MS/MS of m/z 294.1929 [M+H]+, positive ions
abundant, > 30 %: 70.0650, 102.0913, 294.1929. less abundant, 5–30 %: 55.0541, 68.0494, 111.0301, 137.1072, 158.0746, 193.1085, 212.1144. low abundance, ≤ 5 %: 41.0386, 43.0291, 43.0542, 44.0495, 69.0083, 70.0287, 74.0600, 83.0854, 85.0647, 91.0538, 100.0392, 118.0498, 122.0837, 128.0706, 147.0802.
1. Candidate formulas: C14H23N5O2 (+1.5 ppm), C11H24FN5O3 (-2.4 ppm), C14H31NOS2 (+3.1 ppm), C12H28N3O3P (-4.1 ppm), C9H24ClN9 (+4.4 ppm); 6 CHNOPSFCl formulas within 5 ppm
2. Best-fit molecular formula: C14H23N5O2
3. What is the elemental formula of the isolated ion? C14H24N5O2+
4. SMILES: COC1CCN(C(=O)Nc2ncn(C3CCCCC3)n2)C1
5. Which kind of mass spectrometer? Orbitrap ID-X, MSn scans merged into one pseudo-MS2
6. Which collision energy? stepped or merged NCE 20/30/40/60
